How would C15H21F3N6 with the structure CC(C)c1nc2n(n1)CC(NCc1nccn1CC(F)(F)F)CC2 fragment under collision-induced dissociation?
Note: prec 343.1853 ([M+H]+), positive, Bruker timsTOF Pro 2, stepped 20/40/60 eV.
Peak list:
- DOMINANT (over 30%): 151.048 [C5H6F3N2+] / 163.048 [C6H6F3N2+] / 343.186 [C15H22F3N6+]
- INTERMEDIATE (5 to 30%): 164.119 [C9H14N3+] / 193.145 [C10H17N4+]
- MINOR (up to 5%): 122.072 [C6H8N3+] / 131.042 [C5H5F2N2+] / 138.103 [C7H12N3+] / 148.087 [C8H10N3+]
